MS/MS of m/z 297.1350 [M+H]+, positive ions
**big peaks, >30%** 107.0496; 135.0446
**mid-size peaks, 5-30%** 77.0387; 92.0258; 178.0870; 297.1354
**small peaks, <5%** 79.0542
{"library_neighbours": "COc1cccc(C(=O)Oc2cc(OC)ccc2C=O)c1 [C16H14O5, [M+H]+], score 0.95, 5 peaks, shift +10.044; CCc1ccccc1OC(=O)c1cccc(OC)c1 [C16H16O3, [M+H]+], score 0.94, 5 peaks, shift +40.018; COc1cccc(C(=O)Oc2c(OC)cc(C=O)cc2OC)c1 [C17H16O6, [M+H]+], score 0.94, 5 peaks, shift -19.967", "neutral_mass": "296.1273", "formula": "C16H16N4O2", "diagnostic_ions": "135.0446 = methylenedioxybenzyl or methoxybenzoyl, 77.0387 = phenyl", "smiles": "COc1cccc(C(=O)NCCNc2ccc(C#N)nc2)c1", "instrument": "Bruker timsTOF Pro 2", "collision_energy": "20/40/60 eV combined", "ccs": "179.7"}
